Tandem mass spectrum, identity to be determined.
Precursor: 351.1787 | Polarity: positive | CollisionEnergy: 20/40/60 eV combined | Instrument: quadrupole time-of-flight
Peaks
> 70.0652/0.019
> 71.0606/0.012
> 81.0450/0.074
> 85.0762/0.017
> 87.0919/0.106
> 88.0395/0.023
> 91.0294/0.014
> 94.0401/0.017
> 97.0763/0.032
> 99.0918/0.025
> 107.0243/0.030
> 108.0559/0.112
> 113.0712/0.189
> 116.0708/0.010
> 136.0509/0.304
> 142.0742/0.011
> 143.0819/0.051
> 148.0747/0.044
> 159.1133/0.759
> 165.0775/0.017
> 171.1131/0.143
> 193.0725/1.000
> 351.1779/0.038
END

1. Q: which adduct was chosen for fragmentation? [M+H]+
2. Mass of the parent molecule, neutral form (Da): 350.1703
3. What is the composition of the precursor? C15H23N6O4+
4. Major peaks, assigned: 193.0725 C8H9N4O2+; 171.1131 C8H15N2O2+; 159.1133 C7H15N2O2+; 113.0712 C5H9N2O+; 87.0919 C4H11N2+
5. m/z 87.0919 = C4H11N2+
6. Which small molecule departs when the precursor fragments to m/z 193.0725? C7H14N2O2
7. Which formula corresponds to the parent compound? C15H22N6O4
8. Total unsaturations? 8
9. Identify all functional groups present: tertiary amine, carbamate, piperazine, imidazole, pyrimidine
10. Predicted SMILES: CCOC(=O)N1CCN(Cc2nc3c([nH]2)c(=O)n(C)c(=O)n3C)CC1
